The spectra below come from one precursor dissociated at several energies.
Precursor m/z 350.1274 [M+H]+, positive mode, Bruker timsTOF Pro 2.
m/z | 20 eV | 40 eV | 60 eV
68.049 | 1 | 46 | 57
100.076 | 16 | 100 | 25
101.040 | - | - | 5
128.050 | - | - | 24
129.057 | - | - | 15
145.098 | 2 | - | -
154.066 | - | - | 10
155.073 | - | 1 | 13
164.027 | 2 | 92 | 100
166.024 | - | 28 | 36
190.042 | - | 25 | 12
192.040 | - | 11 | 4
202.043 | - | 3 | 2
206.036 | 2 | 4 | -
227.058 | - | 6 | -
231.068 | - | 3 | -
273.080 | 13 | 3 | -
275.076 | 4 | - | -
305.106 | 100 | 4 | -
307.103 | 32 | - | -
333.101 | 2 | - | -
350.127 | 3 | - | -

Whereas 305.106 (C16H18ClN2O2+) is the most intense fragment under gentle conditions, 164.027 (C9H7ClN+) prevails under harsh ones.
Fragments: 305.106 C16H18ClN2O2+, 273.080 C15H14ClN2O+, 190.042 C11H9ClN+, 164.027 C9H7ClN+, 155.073 C11H9N+, 154.066 C11H8N+, 129.057 C9H7N+, 128.050 C9H6N+
Formula: C17H20ClN3O3
Smiles: COC1CC(C(N)=O)N(C(=O)CCn2ccc3cc(Cl)ccc32)C1
